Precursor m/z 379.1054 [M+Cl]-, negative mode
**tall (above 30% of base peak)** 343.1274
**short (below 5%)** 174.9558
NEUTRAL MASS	344.1348
FORMULA	C16H19F3N2O3
RDBE	7
SMILES	CC(C)(C)OC(=O)N1CC(C(=O)Nc2cccc(C(F)(F)F)c2)C1
INSTRUMENT	Orbitrap ID-X
COLLISION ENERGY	NCE 20%
